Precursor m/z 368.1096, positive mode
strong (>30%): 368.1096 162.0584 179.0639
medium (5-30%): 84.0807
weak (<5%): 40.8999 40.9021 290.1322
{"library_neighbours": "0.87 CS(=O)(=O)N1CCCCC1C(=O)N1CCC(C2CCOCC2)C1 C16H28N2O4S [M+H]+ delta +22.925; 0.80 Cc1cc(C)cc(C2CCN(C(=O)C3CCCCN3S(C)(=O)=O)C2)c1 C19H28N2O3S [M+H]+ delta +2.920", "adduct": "[M+H]+", "formula": "C16H21N3O3S2", "diagnostic_ions": "84.0807 = tetrahydropyridinium (piperidine type)", "rdbe": "8", "smiles": "Cc1cc(C)c2sc(NC(=O)C3CCCCN3S(C)(=O)=O)nc2c1", "instrument": "Orbitrap ID-X", "collision_energy": "NCE 20%"}
